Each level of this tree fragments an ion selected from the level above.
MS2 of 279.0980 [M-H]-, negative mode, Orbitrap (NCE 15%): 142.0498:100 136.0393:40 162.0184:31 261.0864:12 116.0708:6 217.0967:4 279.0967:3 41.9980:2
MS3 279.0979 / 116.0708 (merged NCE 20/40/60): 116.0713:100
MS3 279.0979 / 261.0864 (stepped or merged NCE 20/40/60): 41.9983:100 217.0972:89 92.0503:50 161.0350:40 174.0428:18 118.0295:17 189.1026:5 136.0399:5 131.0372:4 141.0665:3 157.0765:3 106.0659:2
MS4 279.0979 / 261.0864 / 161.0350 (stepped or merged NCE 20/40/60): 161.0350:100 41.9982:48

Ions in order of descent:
C13H15N2O5-, minus C8H5NO3 gives C5H10NO2-
C13H15N2O5-, minus H2O gives C13H13N2O4-, minus C5H8O2 gives C8H5N2O2-
Formula: C13H16N2O5
Smiles: CC(C)C(NC(=O)Nc1ccccc1C(=O)O)C(=O)O
